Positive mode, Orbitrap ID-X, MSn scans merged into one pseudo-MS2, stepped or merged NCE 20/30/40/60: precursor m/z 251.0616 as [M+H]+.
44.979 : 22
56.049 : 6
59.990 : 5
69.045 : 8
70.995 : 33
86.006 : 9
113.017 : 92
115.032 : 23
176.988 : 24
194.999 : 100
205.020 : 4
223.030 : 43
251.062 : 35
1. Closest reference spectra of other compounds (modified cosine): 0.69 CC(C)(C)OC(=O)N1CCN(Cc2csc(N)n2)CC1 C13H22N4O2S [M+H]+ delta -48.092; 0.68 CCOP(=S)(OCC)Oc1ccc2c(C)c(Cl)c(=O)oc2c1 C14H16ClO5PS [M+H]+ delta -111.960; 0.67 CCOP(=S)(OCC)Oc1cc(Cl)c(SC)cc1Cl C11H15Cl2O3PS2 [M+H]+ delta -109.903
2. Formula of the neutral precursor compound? C8H15N2O3PS
3. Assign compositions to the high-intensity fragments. 223.030 C6H12N2O3PS+; 205.020 C6H10N2O2PS+; 194.999 C4H8N2O3PS+; 176.988 C4H6N2O2PS+; 115.032 C4H7N2S+; 113.017 C4H5N2S+; 86.006 C3H4NS+
4. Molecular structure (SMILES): CCOP(=O)(Cc1csc(N)n1)OCC
